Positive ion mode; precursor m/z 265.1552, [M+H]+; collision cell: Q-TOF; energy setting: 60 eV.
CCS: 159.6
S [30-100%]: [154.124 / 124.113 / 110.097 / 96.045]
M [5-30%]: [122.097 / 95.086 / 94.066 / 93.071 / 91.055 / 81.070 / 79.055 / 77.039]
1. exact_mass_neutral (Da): 264.1474
2. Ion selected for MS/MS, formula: C14H21N2O3+
3. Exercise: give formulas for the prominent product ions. 154.124 C9H16NO+, 124.113 C8H14N+, 110.097 C7H12N+, 96.045 C5H6NO+, 81.070 C6H9+
4. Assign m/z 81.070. C6H9+
5. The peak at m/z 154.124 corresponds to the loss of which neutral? C5H5NO2
6. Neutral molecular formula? C14H20N2O3
7. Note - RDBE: 6
8. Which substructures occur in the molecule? ester; methoxy; tertiary amine; pyrrolidine
9. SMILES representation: o1c(C)cnc1CN1CC2CCCC2C1C(=O)OC
